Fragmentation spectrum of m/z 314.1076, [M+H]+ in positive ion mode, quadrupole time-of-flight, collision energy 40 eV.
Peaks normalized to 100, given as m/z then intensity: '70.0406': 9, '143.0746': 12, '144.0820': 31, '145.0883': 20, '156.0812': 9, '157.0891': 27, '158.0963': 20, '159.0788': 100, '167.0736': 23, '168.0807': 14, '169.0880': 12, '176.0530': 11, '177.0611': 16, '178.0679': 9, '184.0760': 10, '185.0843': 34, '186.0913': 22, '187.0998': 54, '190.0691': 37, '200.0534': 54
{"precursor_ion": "C15H16N5OS+", "formula": "C15H15N5OS", "smiles": "O=C(Cn1cncn1)Nc1nc2c3c(ccc2s1)CCCC3", "name": "N-{6H,7H,8H,9H-naphtho[1,2-d][1,3]thiazol-2-yl}-2-(1H-1,2,4-triazol-1-yl)acetamide"}
